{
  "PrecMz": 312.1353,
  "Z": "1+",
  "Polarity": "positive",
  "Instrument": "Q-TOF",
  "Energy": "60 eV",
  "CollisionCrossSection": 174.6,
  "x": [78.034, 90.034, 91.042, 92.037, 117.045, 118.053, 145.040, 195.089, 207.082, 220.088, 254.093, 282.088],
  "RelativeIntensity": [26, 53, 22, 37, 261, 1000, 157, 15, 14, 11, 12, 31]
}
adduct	[M+H]+
formula	C17H17N3O3
smiles	CCOc1ccc(NC(=O)c2ccn3ccnc3c2)cc1CO
name	N-[4-ethoxy-3-(hydroxymethyl)phenyl]imidazo[1,2-a]pyridine-7-carboxamide
